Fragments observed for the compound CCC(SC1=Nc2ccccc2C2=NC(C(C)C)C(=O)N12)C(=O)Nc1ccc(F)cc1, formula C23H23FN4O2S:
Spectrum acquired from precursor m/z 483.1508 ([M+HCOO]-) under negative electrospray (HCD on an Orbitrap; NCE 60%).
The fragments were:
ProductMz: 258.0707, 335.1317, 215.0158, 242.0936, 292.0768, 216.0236, 176.0287, 253.0896, 291.0690, 199.0386, 184.0514, 242.0392, 238.0781, 230.0757, 210.0385, 110.0410
I: 100, 25, 22, 17, 10, 10, 9, 8, 6, 4, 4, 4, 3, 3, 2, 2
annotation: C13H12N3OS-, -, -, -, -, C10H6N3OS-, C8H6N3S-, -, -, -, C10H6N3O-, C12H8N3OS-, -, C12H12N3S-, -, C6H5FN-
